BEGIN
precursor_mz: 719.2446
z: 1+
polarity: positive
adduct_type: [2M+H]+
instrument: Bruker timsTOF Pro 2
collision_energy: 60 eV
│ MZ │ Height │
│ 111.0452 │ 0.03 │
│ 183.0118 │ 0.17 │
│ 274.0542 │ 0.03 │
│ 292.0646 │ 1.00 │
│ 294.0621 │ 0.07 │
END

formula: C19H21NO4S
fragments: 292.0646 C14H14NO4S+; 183.0118 C8H7O3S+
smiles: CS(=O)(=O)c1cccc(C(=O)Nc2cccc(OC3CCCC3)c2)c1
